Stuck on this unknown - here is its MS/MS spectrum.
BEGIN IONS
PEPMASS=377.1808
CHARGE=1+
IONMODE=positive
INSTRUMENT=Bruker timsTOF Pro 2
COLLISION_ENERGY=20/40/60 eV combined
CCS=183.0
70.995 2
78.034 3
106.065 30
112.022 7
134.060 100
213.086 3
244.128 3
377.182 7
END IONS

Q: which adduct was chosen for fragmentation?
[M+H]+
Enter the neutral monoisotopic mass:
376.1733
The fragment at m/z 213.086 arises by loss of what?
C9H12N2O
Give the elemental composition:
C19H25FN4OS
Degree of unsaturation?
9
Structure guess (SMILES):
Cc1nc(CN2CC(F)CC2CN(C)C(=O)CCc2ccccn2)cs1
